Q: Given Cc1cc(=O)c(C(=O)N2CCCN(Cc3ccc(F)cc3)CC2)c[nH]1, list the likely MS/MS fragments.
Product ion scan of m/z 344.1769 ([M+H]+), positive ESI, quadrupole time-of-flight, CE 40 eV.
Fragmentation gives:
m/e: 209.1455,193.0977,189.1398,189.1035,179.0823,166.1033,165.0669,161.0717,152.0879,136.0404,135.0562,109.0459,99.0928,92.0504,83.0304
Height: 9,21,5,3,10,6,28,3,5,94,5,100,4,3,2
CCS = 181.1
